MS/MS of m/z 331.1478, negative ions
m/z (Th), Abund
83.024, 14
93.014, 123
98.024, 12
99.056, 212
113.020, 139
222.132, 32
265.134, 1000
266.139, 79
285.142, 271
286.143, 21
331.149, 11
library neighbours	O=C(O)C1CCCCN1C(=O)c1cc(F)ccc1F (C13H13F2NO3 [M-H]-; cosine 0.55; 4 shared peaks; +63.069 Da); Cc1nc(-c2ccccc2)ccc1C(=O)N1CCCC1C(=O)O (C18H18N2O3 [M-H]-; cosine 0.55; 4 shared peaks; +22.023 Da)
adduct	[M+HCOO]-
formula	C14H20F2N2O2
neutral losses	CH2O2 (formic acid from the adduct) to 285.142
smiles	CC(O)CNC(=O)NC(c1ccc(F)cc1F)C(C)C
instrument	Bruker timsTOF Pro 2
collision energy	20/40/60 eV combined
ccs	185.3
